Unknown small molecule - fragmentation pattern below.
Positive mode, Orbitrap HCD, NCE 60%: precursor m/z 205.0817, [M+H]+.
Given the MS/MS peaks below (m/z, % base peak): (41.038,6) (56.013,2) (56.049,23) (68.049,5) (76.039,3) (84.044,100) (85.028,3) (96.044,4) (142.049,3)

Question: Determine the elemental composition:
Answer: C7H12N2O5
Question: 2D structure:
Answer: N(CC(=O)O)C(=O)CCC(N)C(=O)O
Question: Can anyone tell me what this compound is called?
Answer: gamma-Glu-Gly
